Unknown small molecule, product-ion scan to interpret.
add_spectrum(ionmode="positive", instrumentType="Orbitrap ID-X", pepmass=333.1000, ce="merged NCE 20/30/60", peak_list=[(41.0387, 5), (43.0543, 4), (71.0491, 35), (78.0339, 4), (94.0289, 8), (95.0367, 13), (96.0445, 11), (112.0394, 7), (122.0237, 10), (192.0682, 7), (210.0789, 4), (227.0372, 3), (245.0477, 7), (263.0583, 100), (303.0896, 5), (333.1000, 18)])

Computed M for [M+H]+: 333.1000 - 1.0073 = 332.0927
Mass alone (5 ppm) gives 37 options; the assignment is C17H17ClN2O3, error -0.1 ppm, RDBE 10.
Consistent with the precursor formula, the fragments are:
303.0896 C16H16ClN2O2+, loss of formaldehyde (CH2O)
263.0583 C13H12ClN2O2+, loss of C4H6O
245.0477 C13H10ClN2O+, loss of C4H8O2
192.0682 C13H8N2+, loss of C4H10ClO3
122.0237 C6H4NO2+, loss of C11H14ClNO
96.0445 C5H6NO+, loss of C12H12ClNO2
94.0289 C5H4NO+, loss of C12H14ClNO2
71.0491 C4H7O+, loss of C13H11ClN2O2
41.0387 C3H5+, loss of C14H13ClN2O3
Annotated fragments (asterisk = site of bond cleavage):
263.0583 *Oc1cc(C(=O)Nc2cc(Cl)ccc2C)ccn1
245.0477 *c1cc(C(=O)Nc2cc(Cl)ccc2C)ccn1
122.0237 *Oc1cc(C(*)=O)ccn1
96.0445 *Oc1cc(*)ccn1
Result: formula C17H17ClN2O3, SMILES Cc1ccc(Cl)cc1NC(=O)c1ccnc(OC2CCOC2)c1
Spatial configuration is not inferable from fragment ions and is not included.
